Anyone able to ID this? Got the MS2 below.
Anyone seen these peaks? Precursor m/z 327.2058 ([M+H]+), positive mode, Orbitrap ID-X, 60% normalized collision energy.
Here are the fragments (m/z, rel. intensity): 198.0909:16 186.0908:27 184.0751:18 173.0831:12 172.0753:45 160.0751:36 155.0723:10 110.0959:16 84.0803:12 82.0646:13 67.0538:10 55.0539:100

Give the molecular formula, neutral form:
C20H26N2O2
Natural-product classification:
Alkaloids; Tryptophan alkaloids
Predicted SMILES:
CCC1CN2CCC1CC2C(O)c1ccnc2ccc(OC)cc12
Give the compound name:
hydroquinidine
